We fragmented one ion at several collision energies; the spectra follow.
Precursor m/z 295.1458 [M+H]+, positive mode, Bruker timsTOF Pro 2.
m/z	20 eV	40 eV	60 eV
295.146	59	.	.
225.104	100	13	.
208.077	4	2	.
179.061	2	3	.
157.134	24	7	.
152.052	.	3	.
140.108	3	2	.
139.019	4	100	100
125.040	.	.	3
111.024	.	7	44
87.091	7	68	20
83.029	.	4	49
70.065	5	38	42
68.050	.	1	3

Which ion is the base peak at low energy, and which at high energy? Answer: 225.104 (C11H14FN2O2+) and 139.019 (C7H4FO2+), respectively.
fragments	225.104 C11H14FN2O2+, 157.134 C8H17N2O+, 139.019 C7H4FO2+, 111.024 C6H4FO+, 87.091 C4H11N2+, 83.029 C5H4F+, 70.065 C4H8N+
formula	C15H19FN2O3
smiles	CC(C)C(=O)N1CCC(NC(=O)c2cc(F)ccc2O)C1
